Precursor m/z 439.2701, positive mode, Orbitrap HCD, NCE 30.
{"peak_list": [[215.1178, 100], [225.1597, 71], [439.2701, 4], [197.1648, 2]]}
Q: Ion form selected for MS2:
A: [M+H]+
Q: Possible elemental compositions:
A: C25H34N4O3 (-0.6 ppm), C13H34F4N10S (+0.8 ppm), C18H34N10OS (-2.2 ppm); 37 CHNOPSFCl formulas within 5 ppm
Q: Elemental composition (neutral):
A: C25H34N4O3
Q: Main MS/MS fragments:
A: 225.1597 C12H21N2O2+; 215.1178 C13H15N2O+
Q: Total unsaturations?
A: 11
Q: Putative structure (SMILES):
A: c1c(N2CC(C(=O)N3CCN(CCCC)CC3)CC2=O)ccc2c1CCN2C(=O)C1CC1
Q: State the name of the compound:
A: 4-(4-BUTYLPIPERAZINE-1-CARBONYL)-1-(1-CYCLOPROPANECARBONYL-2,3-DIHYDRO-1H-INDOL-5-YL)PYRROLIDIN-2-ONE
